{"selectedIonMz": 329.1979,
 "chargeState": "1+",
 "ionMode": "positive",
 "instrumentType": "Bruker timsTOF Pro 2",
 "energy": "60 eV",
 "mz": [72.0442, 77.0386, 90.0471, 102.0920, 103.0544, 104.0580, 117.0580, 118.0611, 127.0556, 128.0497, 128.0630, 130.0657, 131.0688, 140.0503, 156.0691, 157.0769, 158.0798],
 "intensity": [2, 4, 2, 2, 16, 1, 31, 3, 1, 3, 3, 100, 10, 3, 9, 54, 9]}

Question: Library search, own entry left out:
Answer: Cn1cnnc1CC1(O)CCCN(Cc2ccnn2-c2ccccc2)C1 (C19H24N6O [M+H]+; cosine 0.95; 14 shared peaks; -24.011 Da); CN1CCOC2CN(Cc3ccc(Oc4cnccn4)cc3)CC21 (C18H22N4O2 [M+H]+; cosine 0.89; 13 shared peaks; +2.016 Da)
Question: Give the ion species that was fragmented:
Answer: [M+H]+
Question: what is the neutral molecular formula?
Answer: C18H24N4O2
Question: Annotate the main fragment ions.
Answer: 157.0769 C10H9N2+; 156.0691 C10H8N2+; 130.0657 C9H8N+; 117.0580 C8H7N+; 77.0386 C6H5+
Question: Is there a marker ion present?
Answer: 77.0386 = phenyl
Question: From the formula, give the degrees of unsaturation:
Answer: 9
Question: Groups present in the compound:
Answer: amide; benzene ring; pyrazole
Question: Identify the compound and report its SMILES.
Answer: CC(C)(C)C(=O)NCCC(=O)NCc1ccccc1-n1cccn1
